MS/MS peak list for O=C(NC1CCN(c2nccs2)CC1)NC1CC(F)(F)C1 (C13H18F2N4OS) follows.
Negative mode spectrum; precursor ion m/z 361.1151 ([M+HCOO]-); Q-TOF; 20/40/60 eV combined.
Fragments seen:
**Small peaks, below 5%** 296.113,109.041
**Mid-size peaks, 5-30%** 315.110 [C13H17F2N4OS-],86.042 [C4H5FN-],66.036,361.114
**Big peaks, above 30% of base peak** 295.104 [C13H16FN4OS-],275.098
CCS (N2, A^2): 185.1
